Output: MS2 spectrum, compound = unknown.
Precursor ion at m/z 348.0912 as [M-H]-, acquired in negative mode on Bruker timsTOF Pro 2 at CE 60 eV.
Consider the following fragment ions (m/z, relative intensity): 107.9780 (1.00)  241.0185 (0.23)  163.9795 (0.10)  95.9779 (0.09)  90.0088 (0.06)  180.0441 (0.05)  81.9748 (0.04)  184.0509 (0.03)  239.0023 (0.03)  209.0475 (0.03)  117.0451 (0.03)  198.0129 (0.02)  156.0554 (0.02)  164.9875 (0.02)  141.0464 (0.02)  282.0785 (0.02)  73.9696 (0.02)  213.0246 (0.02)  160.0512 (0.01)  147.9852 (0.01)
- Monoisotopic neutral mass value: 349.0997
- Main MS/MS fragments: 241.0185 C11H5N4OS-; 239.0023 C11H3N4OS-
- Anyone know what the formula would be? C18H15N5OS
- What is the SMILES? n1ccc(C(=O)Nc2c(C#N)c(SC)nn2-c2ccccc2)cc1C
